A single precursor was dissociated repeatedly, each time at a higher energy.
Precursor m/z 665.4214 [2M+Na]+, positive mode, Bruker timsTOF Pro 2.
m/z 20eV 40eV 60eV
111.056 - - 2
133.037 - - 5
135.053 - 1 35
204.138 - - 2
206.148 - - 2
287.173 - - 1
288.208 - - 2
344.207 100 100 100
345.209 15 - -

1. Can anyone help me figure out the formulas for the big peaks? 344.207 C16H27N5NaO2+
2. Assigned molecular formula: C16H27N5O2
3. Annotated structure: NCCn1cc(C(=O)N2CCC(OCC3CCCC3)CC2)nn1
